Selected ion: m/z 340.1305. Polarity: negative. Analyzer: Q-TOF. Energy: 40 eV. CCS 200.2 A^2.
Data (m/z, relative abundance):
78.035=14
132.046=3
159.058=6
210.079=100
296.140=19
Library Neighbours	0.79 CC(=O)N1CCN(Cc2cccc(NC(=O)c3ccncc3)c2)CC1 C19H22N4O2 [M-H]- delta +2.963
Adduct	[M-H]-
Neutral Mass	341.1376
Formula	C18H19N3O4
Smiles	C(=O)(Nc1ccc(CN2CCOCC2)cc1)c1ccc(C(=O)O)nc1
